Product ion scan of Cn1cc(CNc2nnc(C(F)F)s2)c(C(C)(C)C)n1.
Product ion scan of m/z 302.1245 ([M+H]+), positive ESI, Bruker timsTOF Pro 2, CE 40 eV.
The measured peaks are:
ms2 <- data.frame(mass = c(68.0504, 83.0613, 95.0607, 97.0763, 109.0764, 123.0916, 134.9833, 135.0921, 136.1000, 137.1074, 151.1235, 164.0094),
  h = c(2, 4, 26, 39, 78, 11, 3, 3, 8, 7, 100, 12))
CCS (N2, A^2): 172.2
